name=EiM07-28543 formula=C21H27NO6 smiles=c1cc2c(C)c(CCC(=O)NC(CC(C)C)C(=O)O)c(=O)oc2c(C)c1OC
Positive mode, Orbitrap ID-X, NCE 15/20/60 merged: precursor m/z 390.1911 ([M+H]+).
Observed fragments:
158.0727 <23>; 189.0912 <61>; 217.0860 <999>; 231.1018 <89>; 259.0958 <972>; 390.1910 <53>
